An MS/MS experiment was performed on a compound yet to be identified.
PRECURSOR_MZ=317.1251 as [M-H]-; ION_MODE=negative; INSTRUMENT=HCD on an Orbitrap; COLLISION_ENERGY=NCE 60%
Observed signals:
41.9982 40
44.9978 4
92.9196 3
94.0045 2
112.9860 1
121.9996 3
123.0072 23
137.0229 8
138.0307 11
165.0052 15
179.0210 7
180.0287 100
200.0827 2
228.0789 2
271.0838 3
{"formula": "C15H18N4O4", "name": "ethyl 6-amino-1-benzyl-2,4-dioxo-1,2,3,4-tetrahydro-5-pyrimidinyl(methyl)carbamate", "smiles": "CCOC(=O)N(C)c1c(N)n(Cc2ccccc2)c(=O)[nH]c1=O"}
